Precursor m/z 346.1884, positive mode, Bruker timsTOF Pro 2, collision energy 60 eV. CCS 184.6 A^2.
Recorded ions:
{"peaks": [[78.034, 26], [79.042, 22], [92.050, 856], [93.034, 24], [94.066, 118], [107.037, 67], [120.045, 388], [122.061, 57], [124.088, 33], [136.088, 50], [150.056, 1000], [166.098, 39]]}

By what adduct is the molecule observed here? [M+H]+
MONOISOTOPIC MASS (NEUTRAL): 345.1801
Elemental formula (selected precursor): C17H24N5O3+
Exercise: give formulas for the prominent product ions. 166.098 C8H12N3O+; 150.056 C8H8NO2+; 136.088 C7H10N3+; 124.088 C6H10N3+; 122.061 C7H8NO+; 120.045 C7H6NO+; 94.066 C6H8N+; 92.050 C6H6N+
Write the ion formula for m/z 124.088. C6H10N3+
For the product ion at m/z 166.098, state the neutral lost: C9H12N2O2
Formula: C17H23N5O3
From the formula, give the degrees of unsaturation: 9
Annotated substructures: amide, methoxy, pyridine
Enter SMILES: COc1nc(C)ccc1C(=O)N(C)CC1OCCC1c1nc(C)n[nH]1
